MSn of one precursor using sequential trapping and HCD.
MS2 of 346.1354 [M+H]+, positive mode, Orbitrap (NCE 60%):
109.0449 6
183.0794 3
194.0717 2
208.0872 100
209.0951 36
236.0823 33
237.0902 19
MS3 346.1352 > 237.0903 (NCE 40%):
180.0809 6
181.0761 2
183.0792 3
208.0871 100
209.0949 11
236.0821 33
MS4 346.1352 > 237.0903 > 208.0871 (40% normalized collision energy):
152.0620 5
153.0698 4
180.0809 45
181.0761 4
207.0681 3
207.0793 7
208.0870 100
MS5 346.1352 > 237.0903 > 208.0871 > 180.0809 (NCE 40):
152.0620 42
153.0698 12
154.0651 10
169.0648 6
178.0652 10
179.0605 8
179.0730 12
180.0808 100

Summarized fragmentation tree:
C21H17FN3O+ -(C7H6F)-> C14H11N3O+ -(CHO)-> C13H10N3+ -(N2)-> C13H10N+
FORMULA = C21H16FN3O
SMILES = Fc1ccc(COc2cccc(-c3[nH]ncc3-c3ccncc3)c2)cc1
NAME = LolCDE-IN-1
